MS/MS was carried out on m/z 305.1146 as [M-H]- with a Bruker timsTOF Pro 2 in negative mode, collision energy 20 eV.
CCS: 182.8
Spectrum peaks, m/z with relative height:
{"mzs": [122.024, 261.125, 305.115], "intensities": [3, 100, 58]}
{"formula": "C15H18N2O5", "smiles": "O1CCN(C(=O)c2ccc(C(=O)O)nc2)CC12CCOCC2"}
